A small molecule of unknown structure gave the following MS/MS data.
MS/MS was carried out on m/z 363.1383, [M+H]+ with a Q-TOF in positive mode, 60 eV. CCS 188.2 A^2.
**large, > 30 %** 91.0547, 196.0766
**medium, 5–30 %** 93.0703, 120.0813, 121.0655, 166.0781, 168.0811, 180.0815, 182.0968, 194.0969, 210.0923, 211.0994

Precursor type [M+H]+; M(neutral) = 363.1383 - 1.0073 = 362.1310 Da.
Formula: C18H22N2O4S, +2.7 ppm, RDBE 9 (one of 104 candidates at 10 ppm).
Given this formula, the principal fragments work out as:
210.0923 C14H12NO+, loss of C4H11NO3S
194.0969 C14H12N+, loss of C4H11NO4S
121.0655 C8H9O+, loss of C10H14N2O3S
120.0813 C8H10N+, loss of C10H13NO4S
91.0547 C7H7+, loss of C11H16N2O4S; benzyl/tropylium
Likely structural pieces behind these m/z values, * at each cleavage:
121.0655 *Cc1ccccc1OC
Conclusion: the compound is O=S(=O)(c1ccc(C)c(NC(=O)Cc2ccccc2OC)c1)N(C)C, formula C18H22N2O4S.
